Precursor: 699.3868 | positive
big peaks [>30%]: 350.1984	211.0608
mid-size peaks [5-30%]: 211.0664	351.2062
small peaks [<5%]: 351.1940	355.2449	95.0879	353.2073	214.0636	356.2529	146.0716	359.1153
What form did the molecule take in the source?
[2M+H]+
Formula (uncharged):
C20H23N5O
Assign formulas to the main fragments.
350.1984 C20H24N5O+, 211.0608 C11H7N4O+
Substructures:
amide, nitrile, benzene ring, pyrrolidine, pyrazole
Best-matching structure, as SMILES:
c1(N)c(C#N)cnn1-c1ccc(C(=O)N2CCCC2C2CCCC2)cc1
Instrument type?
Bruker timsTOF Pro 2
CE:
20/40/60 eV combined
CCS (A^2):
279.6
